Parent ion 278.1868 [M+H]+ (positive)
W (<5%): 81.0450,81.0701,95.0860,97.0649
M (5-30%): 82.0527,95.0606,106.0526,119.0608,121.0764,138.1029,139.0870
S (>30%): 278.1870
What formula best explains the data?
C15H23N3O2
Which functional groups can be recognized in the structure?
amide; imidazole
2D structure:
O=C(CCC1CCCCO1)NC1CCc2nccn2C1
Which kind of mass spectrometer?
Bruker timsTOF Pro 2
Which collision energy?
20/40/60 eV combined
Collision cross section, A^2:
167.1
